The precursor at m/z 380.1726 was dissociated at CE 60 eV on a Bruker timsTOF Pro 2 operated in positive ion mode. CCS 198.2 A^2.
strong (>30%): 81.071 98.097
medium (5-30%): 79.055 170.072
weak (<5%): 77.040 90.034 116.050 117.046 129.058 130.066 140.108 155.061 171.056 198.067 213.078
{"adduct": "[M+H]+", "formula": "C20H21N5O3", "smiles": "c1cnc(Oc2ccc(-c3noc(C(NC(C)=O)C4CCCC4)n3)cc2)nc1"}
